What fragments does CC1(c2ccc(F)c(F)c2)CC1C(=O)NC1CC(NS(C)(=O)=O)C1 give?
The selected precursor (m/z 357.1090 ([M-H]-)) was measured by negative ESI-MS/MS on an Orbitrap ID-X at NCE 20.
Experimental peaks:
strong (>30%): 146.0274 [C5H8NO2S-] 210.0728
medium (5-30%): 41.9981 [CNO-] 93.9963 [CH4NO2S-] 120.0118 [C3H6NO2S-] 167.0670 [C10H9F2-] 357.1083 [C16H19F2N2O3S-]
